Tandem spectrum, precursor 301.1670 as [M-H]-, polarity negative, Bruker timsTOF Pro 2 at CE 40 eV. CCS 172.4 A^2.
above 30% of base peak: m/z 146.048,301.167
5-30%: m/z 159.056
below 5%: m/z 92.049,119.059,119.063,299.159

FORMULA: C16H22N4O2
PRECURSOR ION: C16H21N4O2-
SMILES: CC1CN(C(=O)CCCc2ccc3[nH]c(=O)[nH]c3c2)CCN1
